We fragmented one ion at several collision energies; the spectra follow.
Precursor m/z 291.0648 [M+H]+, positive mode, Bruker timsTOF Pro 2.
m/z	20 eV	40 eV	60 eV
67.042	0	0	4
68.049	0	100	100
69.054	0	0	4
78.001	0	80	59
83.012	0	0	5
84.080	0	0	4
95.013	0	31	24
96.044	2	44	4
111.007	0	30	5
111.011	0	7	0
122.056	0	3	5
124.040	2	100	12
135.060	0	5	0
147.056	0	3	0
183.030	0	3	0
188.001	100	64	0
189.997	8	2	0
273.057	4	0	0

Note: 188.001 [C6H6NO4S+] is the top peak at low CE, replaced by 68.049 [C4H6N+] once the energy is high.
{"fragments": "188.001 C6H6NO4S+, 124.040 C6H6NO2+, 111.007 C5H3O3+, 96.044 C5H6NO+, 95.013 C5H3O2+, 78.001 CH4NOS+, 68.049 C4H6N+", "formula": "C10H14N2O6S", "smiles": "CNS(=O)(=O)c1ccc(C(=O)NCCCC(=O)O)o1"}
